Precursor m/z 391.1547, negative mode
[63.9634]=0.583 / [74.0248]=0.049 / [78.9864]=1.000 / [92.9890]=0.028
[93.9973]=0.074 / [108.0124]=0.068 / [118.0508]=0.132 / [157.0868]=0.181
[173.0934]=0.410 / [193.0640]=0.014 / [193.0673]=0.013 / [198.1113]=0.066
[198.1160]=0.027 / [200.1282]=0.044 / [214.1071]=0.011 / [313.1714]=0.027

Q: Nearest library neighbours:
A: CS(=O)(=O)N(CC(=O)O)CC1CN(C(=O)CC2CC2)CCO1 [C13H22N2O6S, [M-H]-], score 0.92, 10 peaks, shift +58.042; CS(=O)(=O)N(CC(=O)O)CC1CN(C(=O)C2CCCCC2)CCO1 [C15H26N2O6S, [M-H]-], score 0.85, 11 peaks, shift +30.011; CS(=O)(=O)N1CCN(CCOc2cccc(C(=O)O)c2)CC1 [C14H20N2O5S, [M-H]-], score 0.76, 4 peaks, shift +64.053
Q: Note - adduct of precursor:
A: [M-H]-
Q: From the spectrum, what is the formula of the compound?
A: C16H28N2O7S
Q: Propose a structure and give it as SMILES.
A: CS(=O)(=O)N(CC(=O)O)CC1CN(C(=O)COC2CCCCC2)CCO1
Q: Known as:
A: 2-[N-({4-[2-(cyclohexyloxy)acetyl]morpholin-2-yl}methyl)methanesulfonamido]acetic acid
Q: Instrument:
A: Bruker timsTOF Pro 2
Q: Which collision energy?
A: 60 eV
Q: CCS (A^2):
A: 189.4
